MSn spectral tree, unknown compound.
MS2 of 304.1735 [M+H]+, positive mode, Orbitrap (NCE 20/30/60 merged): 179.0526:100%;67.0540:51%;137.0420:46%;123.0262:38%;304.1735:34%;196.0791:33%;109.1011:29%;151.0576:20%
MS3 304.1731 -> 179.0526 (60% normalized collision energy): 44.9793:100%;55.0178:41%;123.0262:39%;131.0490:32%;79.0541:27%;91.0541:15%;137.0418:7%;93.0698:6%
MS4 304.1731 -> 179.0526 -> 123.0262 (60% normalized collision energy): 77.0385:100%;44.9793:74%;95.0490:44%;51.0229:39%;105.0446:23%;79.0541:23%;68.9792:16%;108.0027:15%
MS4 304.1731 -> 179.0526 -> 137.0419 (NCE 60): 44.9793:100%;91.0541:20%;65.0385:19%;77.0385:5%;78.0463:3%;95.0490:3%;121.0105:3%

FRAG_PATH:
C18H26NOS+ -(C8H15N)-> C10H11OS+ -(C3H4O)-> C7H7S+
C18H26NOS+ -(C8H15N)-> C10H11OS+ -(C2H2O)-> C8H9S+
Question: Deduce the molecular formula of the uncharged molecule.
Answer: C18H25NOS
Question: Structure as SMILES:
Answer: C1CCCC=C1CCNC(=O)CCSc1ccc(C)cc1
